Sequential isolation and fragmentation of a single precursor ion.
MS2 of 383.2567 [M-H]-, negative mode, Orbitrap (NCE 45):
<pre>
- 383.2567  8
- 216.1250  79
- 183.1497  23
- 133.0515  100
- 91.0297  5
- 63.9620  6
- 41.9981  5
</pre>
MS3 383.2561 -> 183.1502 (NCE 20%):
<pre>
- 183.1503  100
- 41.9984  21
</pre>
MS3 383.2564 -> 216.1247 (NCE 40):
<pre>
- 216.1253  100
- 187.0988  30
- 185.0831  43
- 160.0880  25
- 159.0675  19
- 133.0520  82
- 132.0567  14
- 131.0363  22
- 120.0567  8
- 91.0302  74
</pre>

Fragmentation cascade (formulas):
C21H31N6O- -(C11H12N4)-> C10H19N2O-
C21H31N6O- -(C10H17NO)-> C11H14N5-
Question: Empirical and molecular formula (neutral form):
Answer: C21H32N6O
Question: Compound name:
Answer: N-[2-cyclopropyl-2-({pyrrolo[2,1-f][1,2,4]triazin-4-yl}amino)ethyl]-1-(2-methylpropyl)piperidine-3-carboxamide
Question: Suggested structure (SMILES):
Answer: CC(C)CN1CCCC(C(=O)NCC(Nc2ncnn3cccc23)C2CC2)C1
